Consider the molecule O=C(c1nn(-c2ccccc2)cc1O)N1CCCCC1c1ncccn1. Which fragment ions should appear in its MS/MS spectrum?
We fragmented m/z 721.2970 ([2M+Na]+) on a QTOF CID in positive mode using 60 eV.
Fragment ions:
172.076 0.044
184.084 0.024 "C9H11N3Na+"
186.100 0.085 "C9H13N3Na+"
372.144 1.000 "C19H19N5NaO2+"
